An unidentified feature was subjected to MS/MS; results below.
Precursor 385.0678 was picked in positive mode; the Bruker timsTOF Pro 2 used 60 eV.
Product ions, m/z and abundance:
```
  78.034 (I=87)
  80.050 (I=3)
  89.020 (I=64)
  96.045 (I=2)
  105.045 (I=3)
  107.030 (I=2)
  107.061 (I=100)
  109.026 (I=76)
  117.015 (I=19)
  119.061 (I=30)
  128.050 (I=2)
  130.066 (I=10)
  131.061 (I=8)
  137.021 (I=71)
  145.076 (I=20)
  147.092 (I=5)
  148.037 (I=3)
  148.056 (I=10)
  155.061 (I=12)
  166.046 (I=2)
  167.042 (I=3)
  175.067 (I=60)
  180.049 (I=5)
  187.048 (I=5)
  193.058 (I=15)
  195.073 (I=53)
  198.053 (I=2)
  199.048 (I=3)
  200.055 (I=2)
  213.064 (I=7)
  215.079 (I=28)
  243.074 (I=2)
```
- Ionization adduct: [M+H]+
- What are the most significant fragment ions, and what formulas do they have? 175.067 C10H8FN2+; 109.026 C4H4F3+; 107.061 C6H7N2+; 89.020 C4H3F2+; 78.034 C5H4N+
- Give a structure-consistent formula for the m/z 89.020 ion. C4H3F2+
- Fragment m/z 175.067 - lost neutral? C6H5ClF2N2O2
- Elemental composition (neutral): C16H12ClF3N4O2
- SMILES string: FC(F)(F)C1(c2nc(-c3ccc(Cl)o3)no2)CCN(c2ccccn2)C1
